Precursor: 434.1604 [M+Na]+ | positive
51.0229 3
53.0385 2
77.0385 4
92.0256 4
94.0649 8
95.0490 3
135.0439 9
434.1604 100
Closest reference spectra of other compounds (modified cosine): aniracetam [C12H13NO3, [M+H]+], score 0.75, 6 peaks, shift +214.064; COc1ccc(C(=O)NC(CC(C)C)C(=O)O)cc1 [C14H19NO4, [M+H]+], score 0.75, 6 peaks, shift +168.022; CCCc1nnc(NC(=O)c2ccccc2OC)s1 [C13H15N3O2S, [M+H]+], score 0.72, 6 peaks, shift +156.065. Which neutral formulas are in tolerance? C20H29NO6S (-0.9 ppm), C19H27FN3O4P (-2.8 ppm), C16H23ClFN9O (+3.3 ppm), C11H29ClF2N7O3P (-3.5 ppm); 57 CHNOPSFCl formulas within 5 ppm. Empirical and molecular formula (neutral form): C20H29NO6S. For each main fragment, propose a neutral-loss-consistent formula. 135.0439 C8H7O2+, 94.0649 C6H8N+, 92.0256 C6H4O+, 77.0385 C6H5+. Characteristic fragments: 77.0385 = phenyl. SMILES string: COC(=O)C1CCN(S(=O)(=O)CCCOc2cccc3c2OC(C)(C)C3)CC1. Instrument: Orbitrap ID-X, MSn scans merged into one pseudo-MS2. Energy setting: merged NCE 20/40/45/60.
